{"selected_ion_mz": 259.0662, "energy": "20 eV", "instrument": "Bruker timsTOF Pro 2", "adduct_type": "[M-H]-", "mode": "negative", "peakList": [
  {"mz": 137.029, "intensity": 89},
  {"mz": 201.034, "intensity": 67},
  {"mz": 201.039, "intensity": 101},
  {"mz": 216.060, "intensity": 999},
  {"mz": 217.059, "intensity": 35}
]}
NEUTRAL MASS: 260.0732
PRECURSOR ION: C12H11N4OS-
FRAGMENTS: 216.060 C11H10N3S-, 137.029 C7H7NS-
NEUTRAL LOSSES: CHNO (isocyanic acid) to 216.060
FORMULA: C12H12N4OS
RDBE: 9
GROUPS: urea, benzene ring, pyrimidine
SMILES: N(C(N)=O)c1ccc(Sc2ncccn2)cc1C
NAME: [2-methyl-4-(pyrimidin-2-ylsulfanyl)phenyl]urea
